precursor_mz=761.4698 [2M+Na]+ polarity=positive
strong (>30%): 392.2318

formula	C22H31N3O2
fragments	392.2318 C22H31N3NaO2+
rdbe	9
instrument	Bruker timsTOF Pro 2
collision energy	40 eV
ccs	271.7
